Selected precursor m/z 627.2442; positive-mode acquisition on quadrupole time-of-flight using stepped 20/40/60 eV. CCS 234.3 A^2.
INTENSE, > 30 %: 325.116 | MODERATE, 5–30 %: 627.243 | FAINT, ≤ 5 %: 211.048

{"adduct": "[2M+Na]+", "neutral_mass": "302.1267", "formula": "C16H18N2O4", "smiles": "CC(C)(CCC(=O)O)NC(=O)c1cc2ccccc2c(=O)[nH]1"}
